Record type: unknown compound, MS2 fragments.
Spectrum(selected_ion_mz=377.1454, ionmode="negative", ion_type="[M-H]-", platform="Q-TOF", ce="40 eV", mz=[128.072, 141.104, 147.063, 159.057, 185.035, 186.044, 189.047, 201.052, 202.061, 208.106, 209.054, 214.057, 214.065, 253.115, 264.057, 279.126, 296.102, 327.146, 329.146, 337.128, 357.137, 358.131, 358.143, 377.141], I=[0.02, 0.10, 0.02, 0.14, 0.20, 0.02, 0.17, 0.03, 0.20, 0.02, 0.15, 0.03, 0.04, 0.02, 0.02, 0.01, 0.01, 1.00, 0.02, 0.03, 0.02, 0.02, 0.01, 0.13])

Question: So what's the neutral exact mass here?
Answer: 378.1503
Question: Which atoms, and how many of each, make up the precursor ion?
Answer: C18H19F2N4O3-
Question: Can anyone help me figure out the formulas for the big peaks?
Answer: 327.146 C17H19N4O3-, 209.054 C10H7F2N2O-, 202.061 C10H8N3O2-, 189.047 C10H6FN2O-, 185.035 C10H5N2O2-, 159.057 C9H7N2O-, 141.104 C7H13N2O-
Question: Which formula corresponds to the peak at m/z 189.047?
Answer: C10H6FN2O-
Question: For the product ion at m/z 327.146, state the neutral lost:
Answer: CF2
Question: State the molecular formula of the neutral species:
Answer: C18H20F2N4O3
Question: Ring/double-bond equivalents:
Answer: 10
Question: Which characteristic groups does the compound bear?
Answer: amide; benzene ring; piperidine; pyrazole
Question: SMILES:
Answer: CNC(=O)C1CCCN(C(=O)c2c[nH]nc2-c2cccc(OC(F)F)c2)C1
